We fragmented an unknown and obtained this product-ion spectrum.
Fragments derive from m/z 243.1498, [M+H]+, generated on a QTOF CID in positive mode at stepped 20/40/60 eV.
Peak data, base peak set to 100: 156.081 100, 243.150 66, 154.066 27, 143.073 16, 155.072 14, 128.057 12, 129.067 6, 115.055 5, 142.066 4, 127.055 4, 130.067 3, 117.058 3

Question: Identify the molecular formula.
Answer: C15H18N2O
Question: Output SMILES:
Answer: CCCNC(=O)CCc1ccnc2ccccc12
